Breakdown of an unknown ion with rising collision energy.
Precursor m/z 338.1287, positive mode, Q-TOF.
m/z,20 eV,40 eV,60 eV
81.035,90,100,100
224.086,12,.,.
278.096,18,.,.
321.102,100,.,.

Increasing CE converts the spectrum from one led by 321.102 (C14H17N4O3S+) to one led by 81.035 (C5H5O+).
Which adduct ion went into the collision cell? [M+H]+. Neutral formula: C14H19N5O3S. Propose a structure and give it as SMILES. CC(C)c1nnc(SCCC(=O)NC(N)=O)n1Cc1ccco1.
